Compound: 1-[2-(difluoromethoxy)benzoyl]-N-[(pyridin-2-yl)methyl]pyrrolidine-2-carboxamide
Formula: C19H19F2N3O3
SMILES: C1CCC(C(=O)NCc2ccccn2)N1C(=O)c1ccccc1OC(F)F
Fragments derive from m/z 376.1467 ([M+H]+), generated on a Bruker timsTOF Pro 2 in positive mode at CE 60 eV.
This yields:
high at m/z 95.0301, 123.0247, 171.0259.
mid at m/z 75.0242, 121.0293.
low at m/z 74.0164, 92.0505, 143.0315.
